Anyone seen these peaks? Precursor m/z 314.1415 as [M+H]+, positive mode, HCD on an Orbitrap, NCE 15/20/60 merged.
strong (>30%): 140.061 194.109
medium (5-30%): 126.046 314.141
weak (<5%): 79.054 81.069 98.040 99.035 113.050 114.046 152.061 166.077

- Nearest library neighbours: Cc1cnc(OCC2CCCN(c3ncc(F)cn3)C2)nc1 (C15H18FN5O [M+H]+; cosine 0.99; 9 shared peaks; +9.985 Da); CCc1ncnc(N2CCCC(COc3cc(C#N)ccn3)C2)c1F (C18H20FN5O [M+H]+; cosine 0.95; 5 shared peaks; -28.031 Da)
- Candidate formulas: C16H16FN5O (+1.1 ppm), C18H20ClN3 (-1.1 ppm), C14H21FN3O2P (-4.2 ppm); 15 CHNOPSFCl formulas within 5 ppm
- Molecular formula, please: C16H16FN5O
- What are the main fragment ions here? 194.109 C10H13FN3+, 166.077 C8H9FN3+, 140.061 C6H7FN3+, 126.046 C5H5FN3+
- Which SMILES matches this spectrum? N#Cc1ccnc(OCC2CCCN(c3ncc(F)cn3)C2)c1
